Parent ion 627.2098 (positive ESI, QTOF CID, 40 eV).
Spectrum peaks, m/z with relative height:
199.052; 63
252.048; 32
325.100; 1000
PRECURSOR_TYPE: [2M+Na]+. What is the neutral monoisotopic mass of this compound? 302.1100. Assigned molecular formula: C13H19FN2O3S.
